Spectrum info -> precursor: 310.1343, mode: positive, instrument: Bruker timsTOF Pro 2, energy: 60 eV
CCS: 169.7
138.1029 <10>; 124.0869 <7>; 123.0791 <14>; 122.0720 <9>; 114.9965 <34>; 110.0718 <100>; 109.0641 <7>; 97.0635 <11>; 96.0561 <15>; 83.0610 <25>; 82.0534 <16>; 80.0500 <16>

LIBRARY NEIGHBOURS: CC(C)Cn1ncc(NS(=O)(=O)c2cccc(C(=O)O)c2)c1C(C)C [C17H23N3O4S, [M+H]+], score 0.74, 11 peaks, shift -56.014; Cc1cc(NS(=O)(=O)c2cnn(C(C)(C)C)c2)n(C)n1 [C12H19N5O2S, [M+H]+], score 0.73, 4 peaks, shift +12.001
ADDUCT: [M+H]+
FORMULA: C13H19N5O2S
PRECURSOR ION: C13H20N5O2S+
SMILES: C(C)(C)c1n[nH]cc1NS(=O)(=O)c1ccnn1C1CCC1
